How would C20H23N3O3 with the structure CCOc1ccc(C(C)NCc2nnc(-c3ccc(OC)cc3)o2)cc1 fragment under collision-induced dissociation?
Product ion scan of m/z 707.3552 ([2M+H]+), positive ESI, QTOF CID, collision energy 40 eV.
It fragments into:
121.065 7
149.097 100
177.067 2
189.067 2
206.093 12
354.181 3
Ion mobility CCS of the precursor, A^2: 273.5
